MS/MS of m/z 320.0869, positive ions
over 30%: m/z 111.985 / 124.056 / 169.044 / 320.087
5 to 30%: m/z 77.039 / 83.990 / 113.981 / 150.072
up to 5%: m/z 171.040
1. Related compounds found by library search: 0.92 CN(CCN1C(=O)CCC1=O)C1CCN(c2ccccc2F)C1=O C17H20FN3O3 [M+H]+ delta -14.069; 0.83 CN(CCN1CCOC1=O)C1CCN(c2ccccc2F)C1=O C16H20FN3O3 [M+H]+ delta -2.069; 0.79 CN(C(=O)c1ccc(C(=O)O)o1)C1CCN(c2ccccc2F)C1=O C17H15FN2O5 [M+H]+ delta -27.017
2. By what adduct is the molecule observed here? [M+H]+
3. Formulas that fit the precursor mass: C15H14FN3O2S (+1.7 ppm), C7H13ClF3N7O2 (+7.8 ppm), C9H15Cl2N9 (-9.8 ppm); 64 CHNOPSFCl formulas within 10 ppm
4. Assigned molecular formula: C15H14FN3O2S
5. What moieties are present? amide, lactam, benzene ring, thiazole, aryl fluoride
6. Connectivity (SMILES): c1scnc1C(=O)N(C)C1CCN(c2ccccc2F)C1=O
7. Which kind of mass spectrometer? Bruker timsTOF Pro 2
8. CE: 20/40/60 eV combined
9. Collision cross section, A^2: 168.6
